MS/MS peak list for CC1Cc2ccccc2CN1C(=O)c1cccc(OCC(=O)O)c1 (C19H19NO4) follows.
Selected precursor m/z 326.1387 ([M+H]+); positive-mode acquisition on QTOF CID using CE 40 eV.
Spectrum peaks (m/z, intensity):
179.0343 999
131.0860 361
151.0393 233
91.0545 222
109.0288 84
93.0337 63
129.0701 62
116.0622 62
121.0289 34
105.0336 33
